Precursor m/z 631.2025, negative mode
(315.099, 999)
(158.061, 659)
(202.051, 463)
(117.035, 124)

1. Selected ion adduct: [2M-H]-
2. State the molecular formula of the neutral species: C16H16N2O5
3. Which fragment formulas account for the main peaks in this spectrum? 315.099 C16H15N2O5-; 158.061 C10H8NO-
4. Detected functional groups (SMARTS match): carboxylic acid; amide; benzene ring; morpholine
5. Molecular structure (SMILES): Cc1nc(-c2ccccc2)oc1C(=O)N1CCOCC1C(=O)O
6. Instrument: Bruker timsTOF Pro 2
7. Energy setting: stepped 20/40/60 eV
8. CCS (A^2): 231.9
